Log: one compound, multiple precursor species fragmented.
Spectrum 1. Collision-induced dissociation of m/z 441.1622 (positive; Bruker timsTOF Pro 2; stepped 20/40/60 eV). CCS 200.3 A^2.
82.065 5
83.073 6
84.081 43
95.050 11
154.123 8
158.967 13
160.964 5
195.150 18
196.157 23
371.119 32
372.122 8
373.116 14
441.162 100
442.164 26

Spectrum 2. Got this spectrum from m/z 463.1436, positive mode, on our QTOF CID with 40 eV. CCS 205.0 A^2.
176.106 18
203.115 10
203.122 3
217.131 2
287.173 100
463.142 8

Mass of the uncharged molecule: 440.1549 from 441.1622 as [M+H]+; 440.1544 from 463.1436 as [M+Na]+.
Formula: C21H29ClN2O4S
Fragments: from the [M+H]+ precursor, 371.119 C17H24ClN2O3S+; 196.157 C11H20N2O+; 195.150 C11H19N2O+; 158.967 C6H4ClOS+; 84.081 C5H10N+
Smiles: CC(C)C(=O)N1CCC(NC(=O)C2(S(=O)(=O)c3ccc(Cl)cc3)CCCC2)CC1
